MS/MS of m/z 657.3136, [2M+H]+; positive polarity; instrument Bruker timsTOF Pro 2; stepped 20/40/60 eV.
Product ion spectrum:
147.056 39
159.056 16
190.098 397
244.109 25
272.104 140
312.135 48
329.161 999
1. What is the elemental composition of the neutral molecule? C17H20N4O3
2. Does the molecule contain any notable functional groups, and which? amide; lactam; benzene ring; pyrimidine
3. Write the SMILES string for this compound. N(C)(Cc1nc2ccccc2c(=O)[nH]1)C(=O)C1CC(=O)N(CC)C1
